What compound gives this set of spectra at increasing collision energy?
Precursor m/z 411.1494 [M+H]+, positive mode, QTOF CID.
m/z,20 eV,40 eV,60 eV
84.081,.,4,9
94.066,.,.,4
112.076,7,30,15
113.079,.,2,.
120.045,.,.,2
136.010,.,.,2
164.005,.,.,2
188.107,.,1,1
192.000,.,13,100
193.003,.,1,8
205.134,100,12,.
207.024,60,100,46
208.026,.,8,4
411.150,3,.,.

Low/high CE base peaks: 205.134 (C12H17N2O+) / 192.000 (C8H4N2O2S+).
{"fragments": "205.134 C12H17N2O+; 192.000 C8H4N2O2S+; 112.076 C6H10NO+", "formula": "C21H22N4O3S", "smiles": "COc1cccc2sc(NC(=O)N3CCC(C(=O)Nc4ccccc4)CC3)nc12"}
